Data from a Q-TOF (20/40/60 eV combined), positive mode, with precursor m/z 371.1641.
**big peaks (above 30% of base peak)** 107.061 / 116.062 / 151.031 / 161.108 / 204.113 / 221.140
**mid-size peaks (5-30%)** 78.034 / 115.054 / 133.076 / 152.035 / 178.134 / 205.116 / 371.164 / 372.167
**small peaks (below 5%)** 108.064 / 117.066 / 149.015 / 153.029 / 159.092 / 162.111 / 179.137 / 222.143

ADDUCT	[M+H]+
FORMULA	C20H23ClN4O
SMILES	O=C(NC1CCN(c2ccccn2)CC1)NC1CCc2cc(Cl)ccc21
